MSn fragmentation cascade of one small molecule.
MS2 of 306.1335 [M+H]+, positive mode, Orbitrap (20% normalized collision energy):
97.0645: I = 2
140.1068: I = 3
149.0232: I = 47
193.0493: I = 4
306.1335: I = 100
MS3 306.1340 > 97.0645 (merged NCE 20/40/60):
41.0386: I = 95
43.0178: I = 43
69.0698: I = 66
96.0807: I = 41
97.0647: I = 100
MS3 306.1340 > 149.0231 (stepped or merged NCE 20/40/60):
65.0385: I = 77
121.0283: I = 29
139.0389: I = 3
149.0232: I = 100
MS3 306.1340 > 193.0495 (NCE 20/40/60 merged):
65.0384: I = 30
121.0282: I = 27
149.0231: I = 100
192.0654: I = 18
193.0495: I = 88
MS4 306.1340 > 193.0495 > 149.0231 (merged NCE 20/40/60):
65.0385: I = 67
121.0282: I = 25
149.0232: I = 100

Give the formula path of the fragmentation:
C16H20NO5+ -(C10H11NO4)-> C6H9O+
C16H20NO5+ -(C8H15NO2)-> C8H5O3+
C16H20NO5+ -(C6H11NO)-> C10H9O4+ -(C2H4O)-> C8H5O3+
Q: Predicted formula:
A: C16H19NO5
Q: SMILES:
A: O=C(c1ccc2c(c1)OCO2)N1CCOC2(CCOCC2)C1
